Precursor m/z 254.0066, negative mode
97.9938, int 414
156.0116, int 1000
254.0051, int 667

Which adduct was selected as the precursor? [M-H]-. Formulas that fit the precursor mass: C7H3F2N7S (0.0 ppm), C9H6F5NS (-0.9 ppm), C9H9N3O2S2 (+1.0 ppm), C5H5F3N5O2P (+2.3 ppm), C6H10FN3O3S2 (-3.5 ppm); 13 CHNOPSFCl formulas within 5 ppm. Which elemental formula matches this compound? C9H9N3O2S2. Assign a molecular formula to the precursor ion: C9H8N3O2S2-. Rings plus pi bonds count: 7. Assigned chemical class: Benzenesulfonamides. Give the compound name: sulfathiazole. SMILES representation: Nc1ccc(S(=O)(=O)Nc2nccs2)cc1. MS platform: Orbitrap ID-X. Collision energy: NCE 20%.
